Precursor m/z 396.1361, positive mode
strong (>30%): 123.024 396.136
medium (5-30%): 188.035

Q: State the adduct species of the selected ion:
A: [M+H]+
Q: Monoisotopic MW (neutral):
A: 395.1281
Q: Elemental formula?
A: C21H18FN3O4
Q: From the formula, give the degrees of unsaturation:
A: 14
Q: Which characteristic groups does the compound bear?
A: amide, imide, benzene ring, piperazine, aryl fluoride
Q: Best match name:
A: 5-[4-(2-fluorobenzoyl)piperazine-1-carbonyl]-2-methyl-2,3-dihydro-1H-isoindole-1,3-dione
Q: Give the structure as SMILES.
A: CN1C(=O)c2ccc(C(=O)N3CCN(C(=O)c4ccccc4F)CC3)cc2C1=O
Q: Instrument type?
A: Bruker timsTOF Pro 2
Q: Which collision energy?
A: 20 eV
Q: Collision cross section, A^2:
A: 200.0
